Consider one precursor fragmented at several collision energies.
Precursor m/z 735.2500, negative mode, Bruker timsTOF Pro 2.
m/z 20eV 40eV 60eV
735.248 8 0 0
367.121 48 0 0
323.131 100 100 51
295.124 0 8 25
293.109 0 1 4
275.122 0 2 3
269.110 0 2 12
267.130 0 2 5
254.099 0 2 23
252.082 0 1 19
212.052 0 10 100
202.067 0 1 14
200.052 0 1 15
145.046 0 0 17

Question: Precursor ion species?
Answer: [2M-H]-
Question: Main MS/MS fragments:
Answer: 367.121 C19H16FN4O3-, 254.099 C16H13FNO-, 212.052 C13H7FNO-, 202.067 C12H9FNO-, 200.052 C12H7FNO-, 145.046 C10H6F-
Question: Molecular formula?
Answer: C19H17FN4O3
Question: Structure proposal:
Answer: O=C(O)c1cn(C2CCCN(C(=O)c3ccc(F)c4ccccc34)C2)nn1
